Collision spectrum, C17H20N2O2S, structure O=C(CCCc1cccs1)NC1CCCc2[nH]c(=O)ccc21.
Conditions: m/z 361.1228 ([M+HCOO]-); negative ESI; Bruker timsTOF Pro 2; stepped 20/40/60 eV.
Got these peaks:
315.117  9 C17H19N2O2S-;
168.045  10;
146.061  100 C9H8NO-;
144.046  7 C9H6NO-;
116.050  9 C8H6N-
CCS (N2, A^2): 261.9
